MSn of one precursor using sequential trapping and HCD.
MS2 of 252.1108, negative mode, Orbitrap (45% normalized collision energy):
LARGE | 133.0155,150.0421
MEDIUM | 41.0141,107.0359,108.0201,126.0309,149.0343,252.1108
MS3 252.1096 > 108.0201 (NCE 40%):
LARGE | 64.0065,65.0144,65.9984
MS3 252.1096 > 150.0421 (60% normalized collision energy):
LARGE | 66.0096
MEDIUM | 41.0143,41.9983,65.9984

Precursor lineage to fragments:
C10H14N5O3- -(C5H10O2)-> C5H4N5O-
1. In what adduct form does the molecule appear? [M-H]-
2. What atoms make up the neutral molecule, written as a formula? C10H15N5O3
3. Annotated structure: Nc1nc(=O)c2ncn(CC(CO)CCO)c2[nH]1
4. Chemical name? Omaciclovir
